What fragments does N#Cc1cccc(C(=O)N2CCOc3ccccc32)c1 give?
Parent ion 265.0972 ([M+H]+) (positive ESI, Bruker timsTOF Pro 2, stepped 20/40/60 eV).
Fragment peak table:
<peaks>
130.0293  100%
102.0342  74%
265.0972  28%
75.0229  8%
76.0186  3%
74.0150  3%
135.0679  2%
</peaks>
CCS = 160.6
